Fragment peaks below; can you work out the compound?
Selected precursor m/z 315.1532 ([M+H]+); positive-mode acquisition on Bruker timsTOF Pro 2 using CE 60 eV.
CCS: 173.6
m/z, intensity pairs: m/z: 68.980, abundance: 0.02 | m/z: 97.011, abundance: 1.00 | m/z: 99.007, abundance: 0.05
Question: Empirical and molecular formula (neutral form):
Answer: C18H22N2OS
Question: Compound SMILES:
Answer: O=C(NCC1CCN(Cc2cccs2)CC1)c1ccccc1
